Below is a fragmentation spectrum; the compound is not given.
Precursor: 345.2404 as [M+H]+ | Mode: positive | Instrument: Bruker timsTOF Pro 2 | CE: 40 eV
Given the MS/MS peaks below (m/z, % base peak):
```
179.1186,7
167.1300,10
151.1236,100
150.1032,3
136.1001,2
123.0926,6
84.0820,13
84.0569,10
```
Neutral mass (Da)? 344.2325
Give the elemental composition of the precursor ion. C18H29N6O+
Label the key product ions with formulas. 151.1236 C9H15N2+, 84.0820 C5H10N+, 84.0569 C3H6N3+
Annotate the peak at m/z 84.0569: C3H6N3+
What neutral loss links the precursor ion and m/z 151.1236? C9H14N4O
Characteristic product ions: 84.0820 = tetrahydropyridinium (piperidine type)
MolecularFormula: C18H28N6O
double_bond_equivalents: 8
Detected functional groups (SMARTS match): amide; piperidine; pyrazole
Compound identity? 2-(3,5-diethyl-1-methyl-1H-pyrazol-4-yl)-1-[2-(5-methyl-1H-1,2,4-triazol-3-yl)piperidin-1-yl]ethan-1-one
Translate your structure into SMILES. CCc1nn(C)c(CC)c1CC(=O)N1CCCCC1c1n[nH]c(C)n1
